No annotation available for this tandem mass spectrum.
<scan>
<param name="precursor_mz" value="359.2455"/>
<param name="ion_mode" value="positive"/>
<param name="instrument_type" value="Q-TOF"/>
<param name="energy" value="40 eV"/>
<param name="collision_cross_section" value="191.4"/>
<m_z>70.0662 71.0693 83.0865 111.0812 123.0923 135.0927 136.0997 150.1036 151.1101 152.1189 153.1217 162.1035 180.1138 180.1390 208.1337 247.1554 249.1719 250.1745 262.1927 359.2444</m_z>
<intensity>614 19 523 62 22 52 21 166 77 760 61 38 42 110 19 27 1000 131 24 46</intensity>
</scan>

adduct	[M+H]+
formula	C20H30N4O2
smiles	O=C(C1CCCCC1)N1CCCC1C(=O)NCc1ccnc(N(C)C)c1
